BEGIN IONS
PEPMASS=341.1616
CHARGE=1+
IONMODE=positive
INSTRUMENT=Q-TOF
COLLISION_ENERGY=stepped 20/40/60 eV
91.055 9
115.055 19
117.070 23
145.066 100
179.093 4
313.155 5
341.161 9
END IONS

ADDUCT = [M+H]+
FORMULA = C18H20N4O3
DIAGNOSTIC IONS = 91.055 = benzyl/tropylium
NAME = (3R,4S)-3-(2,3-dihydro-1H-indene-5-amido)-4-(1H-1,2,3-triazol-1-yl)cyclopentane-1-carboxylic acid
SMILES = O=C(NC1CC(C(=O)O)CC1n1ccnn1)c1ccc2c(c1)CCC2
